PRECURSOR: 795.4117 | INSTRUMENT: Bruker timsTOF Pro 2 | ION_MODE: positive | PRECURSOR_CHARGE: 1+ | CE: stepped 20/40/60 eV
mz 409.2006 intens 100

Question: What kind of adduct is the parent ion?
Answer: [2M+Na]+
Question: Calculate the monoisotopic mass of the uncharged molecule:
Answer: 386.2107
Question: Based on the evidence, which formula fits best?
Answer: C24H26N4O
